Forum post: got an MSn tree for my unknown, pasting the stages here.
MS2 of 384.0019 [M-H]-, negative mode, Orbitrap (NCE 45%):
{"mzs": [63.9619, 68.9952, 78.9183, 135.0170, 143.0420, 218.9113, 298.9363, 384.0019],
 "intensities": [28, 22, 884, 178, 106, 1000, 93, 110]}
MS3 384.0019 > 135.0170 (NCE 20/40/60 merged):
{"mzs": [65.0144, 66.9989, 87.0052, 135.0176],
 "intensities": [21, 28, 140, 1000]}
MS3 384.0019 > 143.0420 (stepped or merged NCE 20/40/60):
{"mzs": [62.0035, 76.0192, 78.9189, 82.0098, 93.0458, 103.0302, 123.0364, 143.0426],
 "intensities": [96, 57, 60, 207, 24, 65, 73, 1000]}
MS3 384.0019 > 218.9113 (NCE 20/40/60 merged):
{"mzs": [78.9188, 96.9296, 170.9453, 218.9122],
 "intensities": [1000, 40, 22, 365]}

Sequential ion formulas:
C14H15BrN3O3S- -(C8H11N3O)-> C6H4BrO2S-
Q: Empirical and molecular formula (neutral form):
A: C14H16BrN3O3S
Q: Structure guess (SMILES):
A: O=S(=O)(Nc1cnn(CC2CCCO2)c1)c1cccc(Br)c1
